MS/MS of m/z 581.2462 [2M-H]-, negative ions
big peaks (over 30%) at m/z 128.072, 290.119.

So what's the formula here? C16H18FNO3
For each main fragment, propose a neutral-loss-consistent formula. 290.119 C16H17FNO3-; 128.072 C6H10NO2-
Functional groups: carboxylic acid; amide; benzene ring; aryl fluoride
Give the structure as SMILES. C1(NC(=O)CC=Cc2ccc(F)cc2)CCC(C(=O)O)C1
Instrument: Bruker timsTOF Pro 2
Collision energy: stepped 20/40/60 eV
Collision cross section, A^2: 236.2
